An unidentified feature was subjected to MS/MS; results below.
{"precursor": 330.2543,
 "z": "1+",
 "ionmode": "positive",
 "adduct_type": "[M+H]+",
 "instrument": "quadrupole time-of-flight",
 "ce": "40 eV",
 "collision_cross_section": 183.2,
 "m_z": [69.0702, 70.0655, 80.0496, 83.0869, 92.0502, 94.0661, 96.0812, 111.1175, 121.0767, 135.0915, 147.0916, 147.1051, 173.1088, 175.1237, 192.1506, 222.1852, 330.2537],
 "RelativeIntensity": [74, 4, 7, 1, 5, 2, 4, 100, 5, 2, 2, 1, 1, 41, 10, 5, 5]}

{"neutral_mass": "329.2467", "precursor_ion": "C20H32N3O+", "fragments": "222.1852 C14H24NO+; 192.1506 C11H18N3+; 175.1237 C11H15N2+; 121.0767 C7H9N2+; 111.1175 C8H15+; 92.0502 C6H6N+; 80.0496 C5H6N+; 69.0702 C5H9+", "formula": "C20H31N3O", "rdbe": "7", "groups": "amide, tertiary amine, pyridine, piperidine", "smiles": "CC(C)(C(=O)NC1CCN(Cc2ccncc2)CC1)C1CCCC1", "name": "2-cyclopentyl-2-methyl-N-{1-[(pyridin-4-yl)methyl]piperidin-4-yl}propanamide"}
